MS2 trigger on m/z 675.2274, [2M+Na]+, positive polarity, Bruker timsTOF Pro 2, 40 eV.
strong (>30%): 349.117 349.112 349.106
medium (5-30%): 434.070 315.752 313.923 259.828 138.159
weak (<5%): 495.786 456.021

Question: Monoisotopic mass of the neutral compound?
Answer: 326.1201
Question: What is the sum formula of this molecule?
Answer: C17H18N4OS
Question: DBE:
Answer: 11
